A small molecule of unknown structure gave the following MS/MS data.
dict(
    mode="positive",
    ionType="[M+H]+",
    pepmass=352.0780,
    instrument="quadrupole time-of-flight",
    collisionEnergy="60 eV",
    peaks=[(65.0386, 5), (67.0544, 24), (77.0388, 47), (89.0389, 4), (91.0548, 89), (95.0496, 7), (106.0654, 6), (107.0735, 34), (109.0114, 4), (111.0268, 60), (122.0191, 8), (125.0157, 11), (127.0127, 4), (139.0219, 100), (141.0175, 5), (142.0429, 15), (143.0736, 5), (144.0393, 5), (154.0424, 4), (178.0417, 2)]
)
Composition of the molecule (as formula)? C17H18ClNO3S. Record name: N-(3-chloro-2-methylphenyl)-3-(4-methylbenzenesulfonyl)propanamide. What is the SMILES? N(C(=O)CCS(=O)(=O)c1ccc(C)cc1)c1cccc(Cl)c1C.
